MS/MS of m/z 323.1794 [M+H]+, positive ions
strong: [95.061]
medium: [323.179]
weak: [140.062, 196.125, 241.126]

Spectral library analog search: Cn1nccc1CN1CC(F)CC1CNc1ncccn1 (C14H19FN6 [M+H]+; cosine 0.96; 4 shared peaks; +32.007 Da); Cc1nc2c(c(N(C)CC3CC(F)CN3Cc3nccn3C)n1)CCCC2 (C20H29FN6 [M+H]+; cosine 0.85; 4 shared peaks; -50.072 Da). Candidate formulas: C15H20F2N6 (+1.2 ppm), C14H24F2N2O4 (+5.3 ppm), C12H24F2N6S (-9.3 ppm); 29 CHNOPSFCl formulas within 10 ppm. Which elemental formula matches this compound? C15H20F2N6. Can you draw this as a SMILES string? CN(CC1CC(F)CN1Cc1cnn(C)c1)c1ncc(F)cn1. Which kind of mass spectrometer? Bruker timsTOF Pro 2. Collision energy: 20 eV. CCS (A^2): 168.5.
